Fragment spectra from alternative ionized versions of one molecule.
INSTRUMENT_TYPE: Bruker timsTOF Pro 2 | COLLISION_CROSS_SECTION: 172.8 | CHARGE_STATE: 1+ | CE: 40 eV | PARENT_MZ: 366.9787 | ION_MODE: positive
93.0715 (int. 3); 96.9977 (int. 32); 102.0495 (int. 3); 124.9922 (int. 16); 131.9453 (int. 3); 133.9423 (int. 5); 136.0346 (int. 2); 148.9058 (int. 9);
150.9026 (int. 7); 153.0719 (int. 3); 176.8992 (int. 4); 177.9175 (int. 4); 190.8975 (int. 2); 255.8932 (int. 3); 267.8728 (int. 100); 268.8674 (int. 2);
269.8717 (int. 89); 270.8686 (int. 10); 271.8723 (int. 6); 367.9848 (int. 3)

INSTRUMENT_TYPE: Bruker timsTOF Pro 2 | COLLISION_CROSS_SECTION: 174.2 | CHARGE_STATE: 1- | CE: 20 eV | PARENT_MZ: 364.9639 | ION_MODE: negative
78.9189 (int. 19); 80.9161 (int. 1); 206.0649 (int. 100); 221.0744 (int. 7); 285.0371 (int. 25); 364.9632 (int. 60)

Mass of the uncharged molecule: 365.9714 from 366.9787 as [M+H]+, 365.9712 from 364.9639 as [M-H]-.
formula	C11H15BrN2O3S2
fragments	from the [M+H]+ precursor, 267.8728 C5H3BrNO3S2+
smiles	C=C(C)CN(CC)C(=O)c1cc(S(N)(=O)=O)c(Br)s1
name	5-bromo-N-ethyl-N-(2-methylprop-2-en-1-yl)-4-sulfamoylthiophene-2-carboxamide
